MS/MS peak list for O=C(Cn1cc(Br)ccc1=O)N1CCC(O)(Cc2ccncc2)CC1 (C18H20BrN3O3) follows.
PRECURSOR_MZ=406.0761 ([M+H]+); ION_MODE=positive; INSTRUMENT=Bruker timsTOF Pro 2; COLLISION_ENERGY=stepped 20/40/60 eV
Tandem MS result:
mz_values <- c(78.035, 79.042, 94.066, 146.097, 155.945, 157.961, 175.124, 185.956, 193.134, 213.950, 406.077)
intensity_values <- c(5, 5, 5, 13, 9, 44, 38, 71, 51, 100, 14)
ann <- c("C5H4N+", "C5H5N+", "C6H8N+", "C10H12N+", "C5H3BrN+", "C5H5BrN+", "C11H15N2+", "C6H5BrNO+", "C11H17N2O+", "C7H5BrNO2+", "C18H21BrN3O3+")
Collision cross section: 185.2
